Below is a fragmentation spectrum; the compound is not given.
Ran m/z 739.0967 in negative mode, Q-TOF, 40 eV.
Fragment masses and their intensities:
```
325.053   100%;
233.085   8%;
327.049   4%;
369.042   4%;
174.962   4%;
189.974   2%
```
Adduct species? [2M-H]-. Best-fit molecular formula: C14H15ClN4O4S. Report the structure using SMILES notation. O=C(O)c1ccc(Cl)cc1S(=O)(=O)N1CCCC(n2ccnn2)C1.
